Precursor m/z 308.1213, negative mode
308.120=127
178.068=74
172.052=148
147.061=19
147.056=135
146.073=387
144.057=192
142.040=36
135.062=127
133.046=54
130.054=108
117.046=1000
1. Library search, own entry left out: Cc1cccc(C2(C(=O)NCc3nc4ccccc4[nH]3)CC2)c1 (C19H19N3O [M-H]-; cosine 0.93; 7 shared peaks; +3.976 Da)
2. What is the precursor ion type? [M-H]-
3. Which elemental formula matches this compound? C18H16FN3O
4. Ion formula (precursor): C18H15FN3O-
5. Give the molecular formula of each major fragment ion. 178.068 C10H9FNO-, 172.052 C9H6N3O-, 146.073 C8H8N3-, 144.057 C8H6N3-, 135.062 C9H8F-, 133.046 C9H6F-, 130.054 C8H6N2-, 117.046 C7H5N2-
6. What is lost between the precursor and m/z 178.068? C8H6N2
7. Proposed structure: O=C(NCc1nc2ccccc2[nH]1)C1(c2ccc(F)cc2)CC1
8. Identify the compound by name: N-[(1H-1,3-benzodiazol-2-yl)methyl]-1-(4-fluorophenyl)cyclopropane-1-carboxamide
9. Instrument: Bruker timsTOF Pro 2
10. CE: 40 eV
11. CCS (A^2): 175.9
